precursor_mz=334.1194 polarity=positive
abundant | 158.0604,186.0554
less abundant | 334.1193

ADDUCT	[M+H]+
FORMULA	C19H15N3O3
SMILES	COc1ccccc1-c1noc(-c2cc3ccccc3c(=O)n2C)n1
INSTRUMENT	Bruker timsTOF Pro 2
COLLISION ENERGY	20 eV
CCS	182.3
